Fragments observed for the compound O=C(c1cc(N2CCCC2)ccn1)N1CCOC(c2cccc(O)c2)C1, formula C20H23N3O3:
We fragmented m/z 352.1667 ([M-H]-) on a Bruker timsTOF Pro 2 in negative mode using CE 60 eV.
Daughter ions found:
93.036 21 C6H5O-
93.046 10 C5H5N2-
106.041 21 C5H4N3-
107.051 65 C7H7O-
117.035 24 C8H5O-
119.049 25 C8H7O-
119.062 20 C7H7N2-
120.021 7
121.030 87 C7H5O2-
121.042 17 C6H5N2O-
131.037 35 C8H5NO-
132.046 68 C8H6NO-
135.045 100 C8H7O2-
144.045 10 C9H6NO-
146.061 6 C9H8NO-
147.092 8 C9H11N2-
160.040 50 C9H6NO2-
204.067 7 C11H10NO3-
352.168 8 C20H22N3O3-
